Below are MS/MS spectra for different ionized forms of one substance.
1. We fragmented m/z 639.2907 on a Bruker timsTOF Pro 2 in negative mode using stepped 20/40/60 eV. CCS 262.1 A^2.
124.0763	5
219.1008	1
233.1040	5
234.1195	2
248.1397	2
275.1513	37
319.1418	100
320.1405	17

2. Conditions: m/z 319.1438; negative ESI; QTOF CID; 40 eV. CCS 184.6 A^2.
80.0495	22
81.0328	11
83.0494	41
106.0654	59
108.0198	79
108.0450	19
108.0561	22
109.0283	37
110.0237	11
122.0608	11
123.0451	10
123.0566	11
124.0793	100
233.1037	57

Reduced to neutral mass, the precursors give 320.1490 from 639.2907 as [2M-H]-, 320.1511 from 319.1438 as [M-H]-.
Question: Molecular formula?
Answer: C15H20N4O4
Question: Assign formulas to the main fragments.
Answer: from the [M-H]- precursor, 124.0793 C7H10NO-; 108.0561 C5H6N3-; 108.0198 C4H2N3O-; 106.0654 C7H8N-; 80.0495 C5H6N-
Question: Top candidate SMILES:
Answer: Cc1noc(C)c1C(C)C(=O)Nc1cnn(C(C)(C)C(=O)O)c1
